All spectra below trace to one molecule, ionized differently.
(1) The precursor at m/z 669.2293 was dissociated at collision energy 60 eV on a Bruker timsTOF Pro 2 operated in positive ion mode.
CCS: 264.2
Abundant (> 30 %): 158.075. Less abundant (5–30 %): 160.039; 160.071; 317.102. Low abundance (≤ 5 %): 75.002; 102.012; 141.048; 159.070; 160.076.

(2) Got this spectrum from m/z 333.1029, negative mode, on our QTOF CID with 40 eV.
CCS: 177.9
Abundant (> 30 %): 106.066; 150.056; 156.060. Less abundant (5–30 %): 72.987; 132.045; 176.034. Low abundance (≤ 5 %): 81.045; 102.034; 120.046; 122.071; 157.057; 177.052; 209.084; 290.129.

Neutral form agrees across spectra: 334.1110 from 669.2293 as [2M+H]+, 334.1102 from 333.1029 as [M-H]-.
{"formula": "C15H18N4O3S", "fragments": "from the [M-H]- precursor, 176.034 C9H6NO3-, 156.060 C6H10N3S-, 150.056 C8H8NO2-, 132.045 C8H6NO-, 106.066 C7H8N-", "smiles": "O=C(O)c1cccc(CNC(=O)Nc2nnc(C(C)(C)C)s2)c1"}
